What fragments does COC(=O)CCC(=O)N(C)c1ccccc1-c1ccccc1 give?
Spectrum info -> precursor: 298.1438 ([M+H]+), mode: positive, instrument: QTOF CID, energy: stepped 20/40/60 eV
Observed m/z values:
- Intense, >30%: 266.1183, 210.0921, 195.0685, 115.0395
- Moderate, 5-30%: 184.1126, 180.0814, 169.0889, 167.0741
CCS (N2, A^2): 164.2
